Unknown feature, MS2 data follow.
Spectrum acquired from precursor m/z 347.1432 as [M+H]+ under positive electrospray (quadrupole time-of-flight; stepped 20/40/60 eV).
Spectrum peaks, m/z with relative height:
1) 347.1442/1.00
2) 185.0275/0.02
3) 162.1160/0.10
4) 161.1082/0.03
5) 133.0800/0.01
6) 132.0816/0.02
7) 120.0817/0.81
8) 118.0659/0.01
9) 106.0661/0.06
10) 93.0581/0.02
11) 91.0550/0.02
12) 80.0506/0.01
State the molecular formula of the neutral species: C18H22N2O3S. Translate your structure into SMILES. COc1ccc(C)cc1S(=O)(=O)N1CCC(c2ccncc2)CC1.
